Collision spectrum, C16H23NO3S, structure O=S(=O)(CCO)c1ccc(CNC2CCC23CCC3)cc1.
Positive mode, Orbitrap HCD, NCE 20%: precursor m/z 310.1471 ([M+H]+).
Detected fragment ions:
STRONG: 95.086
MEDIUM: 67.054; 310.148; 93.070; 216.069; 199.043
